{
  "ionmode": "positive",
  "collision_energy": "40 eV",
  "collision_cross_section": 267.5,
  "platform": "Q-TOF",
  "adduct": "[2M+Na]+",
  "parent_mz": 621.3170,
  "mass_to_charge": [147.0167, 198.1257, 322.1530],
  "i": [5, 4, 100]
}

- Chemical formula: C17H21N3O2
- Any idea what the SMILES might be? Cc1cc(NC(=O)N2CCc3c(cccc3C(C)C)C2)no1
- What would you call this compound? N-(5-methyl-1,2-oxazol-3-yl)-5-(propan-2-yl)-1,2,3,4-tetrahydroisoquinoline-2-carboxamide
